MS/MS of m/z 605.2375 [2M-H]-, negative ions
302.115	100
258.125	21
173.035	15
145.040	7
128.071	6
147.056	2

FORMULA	C15H17N3O4
FRAGMENTS	302.115 C15H16N3O4-; 258.125 C14H16N3O2-; 173.035 C9H5N2O2-
SMILES	O=C(O)C1CCCN(C(=O)Cn2c(=O)[nH]c3ccccc32)C1
INSTRUMENT	Bruker timsTOF Pro 2
COLLISION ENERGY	stepped 20/40/60 eV
CCS	282.5
